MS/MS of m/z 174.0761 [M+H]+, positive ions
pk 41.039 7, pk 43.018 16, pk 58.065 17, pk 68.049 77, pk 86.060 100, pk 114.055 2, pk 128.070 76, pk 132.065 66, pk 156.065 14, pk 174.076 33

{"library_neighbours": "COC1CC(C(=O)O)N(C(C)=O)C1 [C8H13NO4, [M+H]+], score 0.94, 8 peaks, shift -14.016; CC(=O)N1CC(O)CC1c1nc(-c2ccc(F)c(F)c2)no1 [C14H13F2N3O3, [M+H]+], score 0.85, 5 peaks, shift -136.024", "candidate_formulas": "C7H11NO4 (+0.1 ppm)", "formula": "C7H11NO4", "fragments": "132.065 C5H10NO3+, 128.070 C6H10NO2+, 86.060 C4H8NO+, 68.049 C4H6N+, 58.065 C3H8N+", "class": "Organic acids and derivatives > Carboxylic acids and derivatives > Amino acids, peptides, and analogues", "groups": "carboxylic acid; amide; alcohol; pyrrolidine", "smiles": "CC(=O)N1CC(O)CC1C(=O)O", "instrument": "Orbitrap ID-X, MSn scans merged into one pseudo-MS2", "collision_energy": "NCE 15/20/40/60 merged"}
